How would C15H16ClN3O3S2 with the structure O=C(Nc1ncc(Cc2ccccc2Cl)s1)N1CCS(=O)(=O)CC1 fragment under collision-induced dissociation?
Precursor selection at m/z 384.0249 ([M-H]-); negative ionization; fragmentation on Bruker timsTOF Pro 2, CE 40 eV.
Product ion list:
m/z,RA,Annotation
63.963,50,O2S-
97.994,309,C3H2N2S-
134.028,390,C4H8NO2S-
187.034,281,C10H7N2S-
189.023,94,
195.998,30,
223.011,1000,C10H8ClN2S-
320.064,33,C15H15ClN3OS-
Collision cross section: 193.3
